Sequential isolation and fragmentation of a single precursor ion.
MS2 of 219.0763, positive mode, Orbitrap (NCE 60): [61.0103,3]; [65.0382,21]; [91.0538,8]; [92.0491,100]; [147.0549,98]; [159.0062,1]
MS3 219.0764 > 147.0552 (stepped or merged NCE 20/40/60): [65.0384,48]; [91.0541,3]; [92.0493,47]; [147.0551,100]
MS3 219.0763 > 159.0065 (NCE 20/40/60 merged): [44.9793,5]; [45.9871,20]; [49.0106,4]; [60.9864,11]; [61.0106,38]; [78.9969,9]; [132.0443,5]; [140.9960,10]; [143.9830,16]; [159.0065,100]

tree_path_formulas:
C11H11N2O3+ -(C3H4O2)-> C8H7N2O+
C11H11N2O3+ -(C2H8N2)-> C9H3O3+
{"adduct": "[M+H]+", "formula": "C11H10N2O3", "smiles": "O=C(O)CCn1ncc(=O)c2ccccc21"}
